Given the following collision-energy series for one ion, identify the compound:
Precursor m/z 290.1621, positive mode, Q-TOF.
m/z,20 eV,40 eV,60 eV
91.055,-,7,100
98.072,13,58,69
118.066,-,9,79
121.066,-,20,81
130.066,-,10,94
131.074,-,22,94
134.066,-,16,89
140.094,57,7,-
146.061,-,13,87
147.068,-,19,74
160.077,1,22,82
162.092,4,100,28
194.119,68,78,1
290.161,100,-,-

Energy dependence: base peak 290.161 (C14H20N5O2+) at low CE -> 91.055 (C7H7+) at high CE.
1. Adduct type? [M+H]+
2. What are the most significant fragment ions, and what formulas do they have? 194.119 C11H16NO2+, 162.092 C10H12NO+, 160.077 C10H10NO+, 147.068 C7H7N4+, 146.061 C9H8NO+, 140.094 C5H10N5+, 131.074 C9H9N+, 130.066 C9H8N+
3. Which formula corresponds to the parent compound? C14H19N5O2
4. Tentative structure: Cn1nnc(CN2CCOC(c3cccc(OC)c3)C2)n1
5. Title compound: 2-(3-methoxyphenyl)-4-[(2-methyl-2H-1,2,3,4-tetrazol-5-yl)methyl]morpholine
